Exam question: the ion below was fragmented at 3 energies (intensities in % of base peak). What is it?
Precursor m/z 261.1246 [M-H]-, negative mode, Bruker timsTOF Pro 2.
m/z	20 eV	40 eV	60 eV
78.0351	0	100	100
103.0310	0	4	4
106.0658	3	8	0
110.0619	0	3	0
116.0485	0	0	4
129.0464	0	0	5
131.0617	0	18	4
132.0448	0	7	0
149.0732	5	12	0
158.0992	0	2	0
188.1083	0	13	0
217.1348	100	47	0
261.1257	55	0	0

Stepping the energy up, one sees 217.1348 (C13H17N2O-) lose its lead to 78.0351 (C5H4N-).
FRAGMENTS: 217.1348 C13H17N2O-; 188.1083 C12H14NO-; 149.0732 C8H9N2O-; 131.0617 C8H7N2-; 78.0351 C5H4N-
FORMULA: C14H18N2O3
SMILES: CCc1cccnc1C(=O)N1CC(C)C(C(=O)O)C1
